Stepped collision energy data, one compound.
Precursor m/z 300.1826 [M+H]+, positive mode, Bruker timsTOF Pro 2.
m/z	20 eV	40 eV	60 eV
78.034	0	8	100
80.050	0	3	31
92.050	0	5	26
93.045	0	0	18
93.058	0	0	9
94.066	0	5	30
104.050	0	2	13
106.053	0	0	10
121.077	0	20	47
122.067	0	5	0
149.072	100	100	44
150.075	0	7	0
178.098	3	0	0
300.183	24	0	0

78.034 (C5H4N+) becomes the base peak at high energy, while 149.072 (C8H9N2O+) holds that role at low energy.
{"formula": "C16H21N5O", "smiles": "CN(C)c1ncccc1C(=O)N1CCCC(n2cccn2)C1", "name": "N,N-dimethyl-3-[3-(1H-pyrazol-1-yl)piperidine-1-carbonyl]pyridin-2-amine"}
